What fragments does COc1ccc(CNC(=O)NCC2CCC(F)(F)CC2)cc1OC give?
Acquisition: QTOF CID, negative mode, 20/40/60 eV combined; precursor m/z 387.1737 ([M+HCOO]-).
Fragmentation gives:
122.0363:6 136.0394:3 137.0577:3 175.0547:2 192.0675:4 205.1233:2 209.0913:3 209.0969:4 321.1627:66 322.1613:2 341.1695:100 342.1660:2 387.1734:82
Collision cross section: 193.7
